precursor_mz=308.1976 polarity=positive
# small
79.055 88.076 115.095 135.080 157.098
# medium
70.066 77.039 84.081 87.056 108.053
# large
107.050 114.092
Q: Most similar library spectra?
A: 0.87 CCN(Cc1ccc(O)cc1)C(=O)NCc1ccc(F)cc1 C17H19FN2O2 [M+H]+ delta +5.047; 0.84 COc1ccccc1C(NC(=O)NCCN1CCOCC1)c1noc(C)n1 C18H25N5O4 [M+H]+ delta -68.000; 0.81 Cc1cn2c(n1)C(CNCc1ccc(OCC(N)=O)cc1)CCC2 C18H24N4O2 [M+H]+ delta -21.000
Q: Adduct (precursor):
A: [M+H]+
Q: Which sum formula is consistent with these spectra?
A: C16H25N3O3
Q: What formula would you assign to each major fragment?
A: 114.092 C6H12NO+; 107.050 C7H7O+; 87.056 C3H7N2O+
Q: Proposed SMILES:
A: CC(Cc1ccc(O)cc1)NC(=O)NCCN1CCOCC1
Q: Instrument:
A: Bruker timsTOF Pro 2
Q: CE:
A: 60 eV
Q: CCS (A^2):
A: 169.4
